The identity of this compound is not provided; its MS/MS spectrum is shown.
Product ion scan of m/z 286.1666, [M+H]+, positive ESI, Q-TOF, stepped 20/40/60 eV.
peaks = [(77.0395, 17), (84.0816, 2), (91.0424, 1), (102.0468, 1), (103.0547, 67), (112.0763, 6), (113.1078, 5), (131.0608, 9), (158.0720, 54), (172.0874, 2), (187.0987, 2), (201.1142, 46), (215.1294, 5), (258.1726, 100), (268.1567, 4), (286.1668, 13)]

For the [M+H]+ case the neutral comes to 286.1666 - 1.0073 = 285.1593 Da.
A 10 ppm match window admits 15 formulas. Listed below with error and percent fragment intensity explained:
C7H21ClFN9 +0.3 ppm, 23%
C15H19N5O +1.3 ppm, 93%
C12H20FN5O2 -2.7 ppm, 25%
C13H24N3O2P -4.5 ppm, 30%
Scoring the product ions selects C15H19N5O (mass error +1.3 ppm, RDBE 9).
The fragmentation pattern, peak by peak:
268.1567 C15H18N5+, loss of water (H2O)
258.1726 C14H20N5+, loss of carbon monoxide (CO)
215.1294 C12H15N4+, loss of C3H5NO
201.1142 C11H13N4+, loss of C4H7NO
158.0720 C9H8N3+, loss of C6H12N2O
113.1078 C6H13N2+, loss of C9H7N3O
112.0763 C6H10NO+, loss of C9H10N4
77.0395 C6H5+, loss of C9H15N5O; phenyl
Thus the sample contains 3,3-dimethyl-4-[(1-phenyl-1H-1,2,4-triazol-3-yl)methyl]piperazin-2-one (C15H19N5O), drawn as CC1(C)C(=O)NCCN1Cc1ncn(-c2ccccc2)n1.
